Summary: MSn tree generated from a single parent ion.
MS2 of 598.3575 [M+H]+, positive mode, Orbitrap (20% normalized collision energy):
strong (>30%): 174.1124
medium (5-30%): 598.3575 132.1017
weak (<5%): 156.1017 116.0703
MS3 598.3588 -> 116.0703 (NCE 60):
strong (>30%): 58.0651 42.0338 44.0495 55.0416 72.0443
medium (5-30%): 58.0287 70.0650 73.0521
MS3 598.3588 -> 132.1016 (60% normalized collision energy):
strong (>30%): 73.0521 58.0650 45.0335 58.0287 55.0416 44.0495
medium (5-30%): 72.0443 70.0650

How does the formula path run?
C31H52NO10+ -(C26H42O8)-> C5H10NO2+
C31H52NO10+ -(C25H38O8)-> C6H14NO2+
{"formula": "C31H51NO10", "smiles": "C1(OC2C(CC=O)CC(C)C(=O)C=CC(C)=CC(CO)C(CC)OC(=O)CC(O)C2C)OC(C)C(O)C(N(C)C)C1O", "name": "Mycaminosyltylonolide"}
